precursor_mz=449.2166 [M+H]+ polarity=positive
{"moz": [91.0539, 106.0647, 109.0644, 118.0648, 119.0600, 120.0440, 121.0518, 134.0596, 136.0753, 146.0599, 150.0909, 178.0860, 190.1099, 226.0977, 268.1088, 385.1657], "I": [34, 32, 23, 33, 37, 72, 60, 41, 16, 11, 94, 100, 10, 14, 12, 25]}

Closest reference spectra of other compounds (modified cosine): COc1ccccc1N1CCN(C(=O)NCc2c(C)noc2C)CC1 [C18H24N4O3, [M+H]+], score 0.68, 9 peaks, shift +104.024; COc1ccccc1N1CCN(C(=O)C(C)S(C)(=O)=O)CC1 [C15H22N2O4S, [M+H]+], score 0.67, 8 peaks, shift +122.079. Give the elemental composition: C25H28N4O4. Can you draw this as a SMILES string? CCOC(=O)c1nn(-c2ccc(C)cc2)c(=O)cc1N1CCN(c2ccccc2OC)CC1. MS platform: Orbitrap ID-X. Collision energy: NCE 60%.
